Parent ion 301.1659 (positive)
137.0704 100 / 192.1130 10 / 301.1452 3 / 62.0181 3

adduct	[M+H]+
formula	C16H20N4O2
fragments	192.1130 C10H14N3O+, 137.0704 C7H9N2O+
smiles	Cc1cc(OC2CN(C(=O)c3c(C)nn(C)c3C)C2)ccn1
name	2-methyl-4-{[1-(1,3,5-trimethyl-1H-pyrazole-4-carbonyl)azetidin-3-yl]oxy}pyridine
instrument	Orbitrap ID-X
collision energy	NCE 30%
